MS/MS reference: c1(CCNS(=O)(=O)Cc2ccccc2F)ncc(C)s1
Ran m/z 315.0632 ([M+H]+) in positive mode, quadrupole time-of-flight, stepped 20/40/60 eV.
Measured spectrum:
strong (>30%): 109.0458
medium (5-30%): 315.0633 114.0380 222.0754 83.0302 251.1018
weak (<5%): 138.0724
CCS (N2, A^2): 165.7
